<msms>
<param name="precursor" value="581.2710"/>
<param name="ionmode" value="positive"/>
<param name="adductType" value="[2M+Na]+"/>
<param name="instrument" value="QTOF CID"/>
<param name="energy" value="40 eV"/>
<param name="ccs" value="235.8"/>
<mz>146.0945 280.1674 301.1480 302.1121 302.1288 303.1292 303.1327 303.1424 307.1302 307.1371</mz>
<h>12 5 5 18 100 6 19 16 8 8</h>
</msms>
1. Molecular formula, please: C14H21N3OS
2. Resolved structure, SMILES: Cc1ncc(CN(C)C(=O)NC(C2CC2)C2CC2)s1
